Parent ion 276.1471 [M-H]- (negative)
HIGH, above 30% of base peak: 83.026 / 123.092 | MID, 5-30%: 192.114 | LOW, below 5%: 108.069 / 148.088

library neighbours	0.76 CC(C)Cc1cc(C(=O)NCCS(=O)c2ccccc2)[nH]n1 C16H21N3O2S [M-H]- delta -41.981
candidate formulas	C13H19N5O2 (+1.8 ppm), C13H27NOS2 (+3.5 ppm), C8H20ClN9 (+4.9 ppm), C8H19F4N5O (+6.5 ppm), C12H23NO6 (+6.6 ppm); 8 CHNOPSFCl formulas within 10 ppm
formula	C13H19N5O2
precursor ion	C13H18N5O2-
fragments	192.114 C10H14N3O-, 123.092 C7H11N2-, 108.069 C6H8N2-, 83.026 C3H3N2O-
rdbe	7
smiles	Cc1nc(C(C)NC(=O)c2c[nH]nc2C(C)(C)C)no1
instrument	Bruker timsTOF Pro 2
collision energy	40 eV
ccs	174.4
